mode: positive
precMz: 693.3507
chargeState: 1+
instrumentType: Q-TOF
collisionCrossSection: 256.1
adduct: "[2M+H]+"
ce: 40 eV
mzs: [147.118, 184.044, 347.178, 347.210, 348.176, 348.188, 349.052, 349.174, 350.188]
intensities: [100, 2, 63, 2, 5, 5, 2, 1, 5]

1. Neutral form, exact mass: 346.1715
2. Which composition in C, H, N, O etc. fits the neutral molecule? C19H26N2O2S
3. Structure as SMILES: CC(NCc1ccc(C(C)(C)C)cc1)c1cccc(S(N)(=O)=O)c1
4. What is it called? 3-(1-{[(4-tert-butylphenyl)methyl]amino}ethyl)benzene-1-sulfonamide
